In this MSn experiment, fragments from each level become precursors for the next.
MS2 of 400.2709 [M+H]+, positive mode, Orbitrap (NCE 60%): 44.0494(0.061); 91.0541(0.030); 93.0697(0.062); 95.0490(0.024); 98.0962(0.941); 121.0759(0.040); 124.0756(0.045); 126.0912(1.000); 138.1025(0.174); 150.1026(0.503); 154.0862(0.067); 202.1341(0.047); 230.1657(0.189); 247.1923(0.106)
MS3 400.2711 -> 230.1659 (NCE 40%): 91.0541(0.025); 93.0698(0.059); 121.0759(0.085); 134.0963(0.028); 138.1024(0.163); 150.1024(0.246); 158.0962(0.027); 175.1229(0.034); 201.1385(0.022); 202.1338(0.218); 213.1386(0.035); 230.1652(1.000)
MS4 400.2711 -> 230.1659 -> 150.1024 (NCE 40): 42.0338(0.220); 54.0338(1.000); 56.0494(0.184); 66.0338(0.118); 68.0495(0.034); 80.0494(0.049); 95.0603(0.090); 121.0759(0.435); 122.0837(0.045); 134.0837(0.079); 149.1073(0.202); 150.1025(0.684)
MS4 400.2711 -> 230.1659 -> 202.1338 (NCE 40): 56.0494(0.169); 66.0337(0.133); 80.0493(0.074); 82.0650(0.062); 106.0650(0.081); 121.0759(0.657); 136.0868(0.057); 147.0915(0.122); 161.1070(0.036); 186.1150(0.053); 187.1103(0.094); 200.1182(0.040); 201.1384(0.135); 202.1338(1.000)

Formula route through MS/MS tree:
C22H34N5O2+ -(C8H14N2O2)-> C14H20N3+ -(C6H8)-> C8H12N3+
C22H34N5O2+ -(C8H14N2O2)-> C14H20N3+ -(C2H4)-> C12H16N3+
Question: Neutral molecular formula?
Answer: C22H33N5O2
Question: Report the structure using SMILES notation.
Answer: CCc1nc(C)cc(N2CCC3(NC(=O)CN4CCCCCC4=O)CCCC23)n1
